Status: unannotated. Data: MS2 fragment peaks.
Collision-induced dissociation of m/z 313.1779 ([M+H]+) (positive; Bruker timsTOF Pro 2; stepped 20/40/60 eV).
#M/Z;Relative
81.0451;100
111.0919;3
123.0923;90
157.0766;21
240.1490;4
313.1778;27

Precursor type [M+H]+; M(neutral) = 313.1779 - 1.0073 = 312.1706 Da.
Exam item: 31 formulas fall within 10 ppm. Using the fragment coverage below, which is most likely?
C13H21FN6O2 -1.2 ppm, 90%
C16H20N6O +2.4 ppm, 100%
C14H25N4O2P -2.8 ppm, 90%
C16H28N2S2 +3.9 ppm, 89%
C11H20F4N6 +6.6 ppm, 89%
Of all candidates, C16H20N6O explains the product ions best (+2.4 ppm, RDBE 10).
What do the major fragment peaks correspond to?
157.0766 C10H9N2+, loss of C6H12N4O
123.0923 C7H11N2+, loss of C9H10N4O
111.0919 C6H11N2+, loss of C10H10N4O
81.0451 C4H5N2+, loss of C12H16N4O
Cleavage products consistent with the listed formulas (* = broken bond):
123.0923 *Cc1cnn(C(C)C)c1
111.0919 *c1cnn(C(C)C)c1
81.0451 *Cc1cnn(*)c1
The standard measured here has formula C16H20N6O and structure CC(C)n1cc(CNc2ccc(-n3cc(CO)nn3)cc2)cn1.
